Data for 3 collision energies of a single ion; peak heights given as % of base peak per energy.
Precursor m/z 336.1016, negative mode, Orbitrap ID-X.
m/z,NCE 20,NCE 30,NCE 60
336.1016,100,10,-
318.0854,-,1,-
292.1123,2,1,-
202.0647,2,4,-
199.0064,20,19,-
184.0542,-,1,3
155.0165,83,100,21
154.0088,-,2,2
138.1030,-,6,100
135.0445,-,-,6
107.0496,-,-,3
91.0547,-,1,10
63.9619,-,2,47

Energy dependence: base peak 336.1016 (C15H18N3O4S-) at low CE -> 138.1030 (C7H12N3-) at high CE.
Adduct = [M-H]-
Fragments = 199.0064 C8H7O4S-; 155.0165 C7H7O2S-; 138.1030 C7H12N3-; 63.9619 O2S-
Formula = C15H19N3O4S
Smiles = Cc1ccc(S(=O)(=O)Nc2cc(C(C)(C)C)[nH]n2)cc1C(=O)O
